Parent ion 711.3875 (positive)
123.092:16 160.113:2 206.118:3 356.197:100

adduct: [2M+H]+
formula: C20H25N3O3
smiles: Cc1nn(C)c(C)c1CC(=O)N1CCC(C(=O)O)(c2ccccc2)CC1
name: 4-phenyl-1-[2-(1,3,5-trimethyl-1H-pyrazol-4-yl)acetyl]piperidine-4-carboxylic acid
instrument: Bruker timsTOF Pro 2
collision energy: stepped 20/40/60 eV
ccs: 270.1
